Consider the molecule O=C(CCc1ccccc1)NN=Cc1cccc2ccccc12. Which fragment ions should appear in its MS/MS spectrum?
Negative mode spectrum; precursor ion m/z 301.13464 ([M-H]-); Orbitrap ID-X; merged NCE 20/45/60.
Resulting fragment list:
strong (>30%): 301.13451
medium (5-30%): 41.99801 52.01870 130.06558 141.07030 148.07618
weak (<5%): 169.07648 273.12840
